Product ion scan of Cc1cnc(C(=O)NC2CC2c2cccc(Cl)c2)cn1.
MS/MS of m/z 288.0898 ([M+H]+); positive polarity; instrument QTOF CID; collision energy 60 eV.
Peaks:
[66.0344,3%] = C4H4N+
[89.0390,8%] = C7H5+
[93.0454,59%] = C5H5N2+
[115.0547,100%] = C9H7+
[116.0624,52%] = C9H8+
[125.0155,9%] = C7H6Cl+
[149.0158,3%] = C9H6Cl+
